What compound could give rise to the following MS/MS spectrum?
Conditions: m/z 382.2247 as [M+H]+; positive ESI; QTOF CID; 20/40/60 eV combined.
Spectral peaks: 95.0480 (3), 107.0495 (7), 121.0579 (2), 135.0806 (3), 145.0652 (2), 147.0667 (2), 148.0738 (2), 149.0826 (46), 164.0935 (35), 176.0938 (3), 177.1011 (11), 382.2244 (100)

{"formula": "C21H27N5O2", "smiles": "CCOc1ccc(C2(CNc3ccc4nnc(CC)n4n3)CCOCC2)cc1", "name": "N-{[4-(4-ethoxyphenyl)oxan-4-yl]methyl}-3-ethyl-[1,2,4]triazolo[4,3-b]pyridazin-6-amine"}
